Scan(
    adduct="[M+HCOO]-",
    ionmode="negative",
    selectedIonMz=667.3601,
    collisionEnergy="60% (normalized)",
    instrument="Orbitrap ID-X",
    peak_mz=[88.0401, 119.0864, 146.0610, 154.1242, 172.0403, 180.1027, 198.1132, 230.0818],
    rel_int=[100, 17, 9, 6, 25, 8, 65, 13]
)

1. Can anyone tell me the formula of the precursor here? C37H51N2O9-
2. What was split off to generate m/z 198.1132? C27H35NO6
3. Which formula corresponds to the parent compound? C36H50N2O7
4. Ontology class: Macrolactams
5. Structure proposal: COC1C=CC=CC=CCC(OC(=O)C(C)NC(=O)C2CCCCC2)C(C)C(O)C(C)=CCCc2cc(O)cc(c2)NC(=O)C1
6. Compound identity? Trienomycin A
7. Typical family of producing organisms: Streptomycetaceae
